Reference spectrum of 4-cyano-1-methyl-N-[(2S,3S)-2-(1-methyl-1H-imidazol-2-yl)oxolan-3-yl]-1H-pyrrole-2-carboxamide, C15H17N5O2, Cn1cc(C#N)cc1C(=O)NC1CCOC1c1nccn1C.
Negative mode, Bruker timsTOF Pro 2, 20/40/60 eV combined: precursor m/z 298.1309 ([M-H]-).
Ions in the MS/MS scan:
78.0343 (3); 91.0299 (21); 103.0286 (21); 105.0458 (100); 197.0275 (2); 298.1307 (55)
CCS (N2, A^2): 173.0
